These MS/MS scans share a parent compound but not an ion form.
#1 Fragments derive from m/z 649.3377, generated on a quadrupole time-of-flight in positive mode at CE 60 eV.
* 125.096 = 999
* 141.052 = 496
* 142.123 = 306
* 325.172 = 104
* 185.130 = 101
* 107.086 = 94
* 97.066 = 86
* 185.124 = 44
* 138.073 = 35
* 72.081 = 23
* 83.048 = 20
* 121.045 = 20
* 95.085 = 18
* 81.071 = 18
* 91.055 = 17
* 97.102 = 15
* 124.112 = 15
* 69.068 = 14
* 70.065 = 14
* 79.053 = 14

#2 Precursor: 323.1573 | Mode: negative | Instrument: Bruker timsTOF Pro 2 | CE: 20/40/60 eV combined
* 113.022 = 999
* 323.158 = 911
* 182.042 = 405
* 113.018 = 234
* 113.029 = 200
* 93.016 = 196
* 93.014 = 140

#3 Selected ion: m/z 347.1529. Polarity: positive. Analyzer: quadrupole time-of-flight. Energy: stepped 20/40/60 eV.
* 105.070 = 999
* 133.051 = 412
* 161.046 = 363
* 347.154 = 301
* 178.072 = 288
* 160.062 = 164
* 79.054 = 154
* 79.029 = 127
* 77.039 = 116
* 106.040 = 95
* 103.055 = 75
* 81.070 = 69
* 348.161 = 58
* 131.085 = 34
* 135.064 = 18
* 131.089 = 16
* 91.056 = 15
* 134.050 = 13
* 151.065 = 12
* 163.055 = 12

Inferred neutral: 324.1652 from 649.3377 as [2M+H]+, 324.1646 from 323.1573 as [M-H]-, 324.1637 from 347.1529 as [M+Na]+
Question: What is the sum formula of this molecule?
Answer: C17H22F2N2O2
Question: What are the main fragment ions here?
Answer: from the [M-H]- precursor, 182.042 C9H6F2NO-, 113.022 C6H3F2-, 93.014 C6H2F-
Question: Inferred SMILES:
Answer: CC(NC(=O)NC1C2CCOC2C1(C)C)c1ccc(F)c(F)c1
